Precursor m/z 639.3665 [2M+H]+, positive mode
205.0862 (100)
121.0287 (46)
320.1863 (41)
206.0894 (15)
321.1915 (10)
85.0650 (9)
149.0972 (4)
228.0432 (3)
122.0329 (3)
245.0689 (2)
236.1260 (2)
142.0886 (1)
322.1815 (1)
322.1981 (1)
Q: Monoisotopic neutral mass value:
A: 319.1784
Q: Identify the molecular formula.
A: C18H25NO4
Q: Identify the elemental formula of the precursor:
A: C36H51N2O8+
Q: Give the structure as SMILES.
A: CC1(C)CN(C(=O)c2ccc(OCC3CCCO3)cc2)CCO1
Q: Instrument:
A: Bruker timsTOF Pro 2
Q: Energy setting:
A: 60 eV
Q: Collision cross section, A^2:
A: 258.6
